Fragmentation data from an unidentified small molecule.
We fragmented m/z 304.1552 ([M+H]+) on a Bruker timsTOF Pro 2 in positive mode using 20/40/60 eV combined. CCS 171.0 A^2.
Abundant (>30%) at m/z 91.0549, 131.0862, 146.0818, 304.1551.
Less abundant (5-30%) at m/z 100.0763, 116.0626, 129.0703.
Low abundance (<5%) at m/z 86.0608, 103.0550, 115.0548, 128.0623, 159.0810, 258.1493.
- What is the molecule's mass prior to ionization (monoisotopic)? 303.1471
- Precursor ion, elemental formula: C17H22NO4+
- What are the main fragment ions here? 146.0818 C6H12NO3+; 131.0862 C10H11+; 129.0703 C10H9+; 116.0626 C9H8+; 115.0548 C9H7+; 100.0763 C5H10NO+; 91.0549 C7H7+
- What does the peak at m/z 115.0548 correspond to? C9H7+
- Precursor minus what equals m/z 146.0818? C11H10O
- What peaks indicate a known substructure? 91.0549 = benzyl/tropylium
- What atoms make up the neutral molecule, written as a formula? C17H21NO4
- How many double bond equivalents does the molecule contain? 8
- Moieties: carboxylic acid; amide; methoxy; benzene ring; pyrrolidine
- SMILES: C1CN(C(=O)C2CCc3ccccc3C2)CC1(OC)C(=O)O
